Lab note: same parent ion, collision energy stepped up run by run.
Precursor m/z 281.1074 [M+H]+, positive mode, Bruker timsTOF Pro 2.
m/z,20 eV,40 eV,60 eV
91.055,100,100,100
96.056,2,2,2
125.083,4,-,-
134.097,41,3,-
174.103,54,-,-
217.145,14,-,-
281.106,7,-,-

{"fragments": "91.055 C7H7+", "formula": "C12H16N4O2S", "smiles": "CN(Cc1ncnn1C)S(=O)(=O)Cc1ccccc1"}
